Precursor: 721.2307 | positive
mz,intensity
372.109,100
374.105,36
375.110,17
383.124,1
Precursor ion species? [2M+Na]+. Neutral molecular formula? C17H20ClN3O3. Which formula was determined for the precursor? C34H40Cl2N6NaO6+. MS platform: Bruker timsTOF Pro 2. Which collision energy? 40 eV. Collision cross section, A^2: 269.6.
